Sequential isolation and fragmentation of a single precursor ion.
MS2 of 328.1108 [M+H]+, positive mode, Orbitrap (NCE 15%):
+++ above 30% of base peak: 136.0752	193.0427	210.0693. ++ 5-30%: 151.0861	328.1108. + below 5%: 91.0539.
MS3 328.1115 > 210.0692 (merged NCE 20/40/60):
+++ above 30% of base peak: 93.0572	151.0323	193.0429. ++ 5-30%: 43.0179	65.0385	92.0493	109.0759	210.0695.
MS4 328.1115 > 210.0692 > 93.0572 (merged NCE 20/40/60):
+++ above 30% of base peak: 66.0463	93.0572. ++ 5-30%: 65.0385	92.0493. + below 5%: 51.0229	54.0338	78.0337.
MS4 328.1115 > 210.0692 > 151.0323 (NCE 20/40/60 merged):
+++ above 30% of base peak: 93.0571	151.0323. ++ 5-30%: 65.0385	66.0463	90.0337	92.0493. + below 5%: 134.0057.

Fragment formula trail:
C17H18N3O2S+ -(C8H6O)-> C9H12N3OS+ -(C3H5N2OS)-> C6H7N+
C17H18N3O2S+ -(C8H6O)-> C9H12N3OS+ -(C2H5NO)-> C7H7N2S+
1. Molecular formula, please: C17H17N3O2S
2. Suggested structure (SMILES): CC(=O)Nc1cccc(NC(=S)NC(=O)Cc2ccccc2)c1
